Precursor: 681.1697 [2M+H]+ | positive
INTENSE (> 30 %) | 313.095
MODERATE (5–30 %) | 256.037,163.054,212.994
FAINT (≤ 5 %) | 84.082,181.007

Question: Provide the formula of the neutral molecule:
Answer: C11H15F3N4O3S
Question: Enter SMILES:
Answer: CCC1C(=O)NCCN1S(=O)(=O)c1cnn(CC(F)(F)F)c1
Question: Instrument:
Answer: Bruker timsTOF Pro 2
Question: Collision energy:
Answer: 60 eV
Question: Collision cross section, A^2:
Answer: 226.4
